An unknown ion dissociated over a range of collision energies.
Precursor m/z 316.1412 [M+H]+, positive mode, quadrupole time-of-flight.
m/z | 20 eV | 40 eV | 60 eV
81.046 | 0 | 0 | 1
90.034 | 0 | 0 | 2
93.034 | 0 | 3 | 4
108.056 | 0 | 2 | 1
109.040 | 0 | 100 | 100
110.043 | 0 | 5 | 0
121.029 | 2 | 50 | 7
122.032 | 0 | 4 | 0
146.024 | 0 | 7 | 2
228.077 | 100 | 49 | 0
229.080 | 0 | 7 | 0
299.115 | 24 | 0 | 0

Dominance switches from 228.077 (C12H10N3O2+) to 109.040 (C5H5N2O+) across the collision energy range.
{"fragments": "299.115 C15H15N4O3+; 228.077 C12H10N3O2+; 109.040 C5H5N2O+", "formula": "C15H17N5O3", "smiles": "Cn1nccc1C(=O)Nc1ccc(C(=O)NCCC(N)=O)cc1"}
